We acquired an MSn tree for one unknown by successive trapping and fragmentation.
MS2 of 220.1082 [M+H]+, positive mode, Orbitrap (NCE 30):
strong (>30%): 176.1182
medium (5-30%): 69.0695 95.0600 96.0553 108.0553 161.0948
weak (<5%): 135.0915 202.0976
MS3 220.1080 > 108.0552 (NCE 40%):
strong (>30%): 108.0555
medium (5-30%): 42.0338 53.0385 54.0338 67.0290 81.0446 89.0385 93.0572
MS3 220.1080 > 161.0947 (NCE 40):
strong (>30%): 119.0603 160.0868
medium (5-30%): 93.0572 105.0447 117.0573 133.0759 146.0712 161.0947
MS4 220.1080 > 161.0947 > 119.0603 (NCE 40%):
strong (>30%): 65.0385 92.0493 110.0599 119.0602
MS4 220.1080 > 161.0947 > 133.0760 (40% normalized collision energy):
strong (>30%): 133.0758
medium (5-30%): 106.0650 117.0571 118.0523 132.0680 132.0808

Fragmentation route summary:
C11H14N3O2+ -(C2H3O2)-> C9H11N3+ -(C2H4N)-> C7H7N2+
C11H14N3O2+ -(C2H3O2)-> C9H11N3+ -(CH2N)-> C8H9N2+
{"formula": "C11H13N3O2", "smiles": "Cc1cc(C(=O)O)c(C)n1-c1cnn(C)c1"}
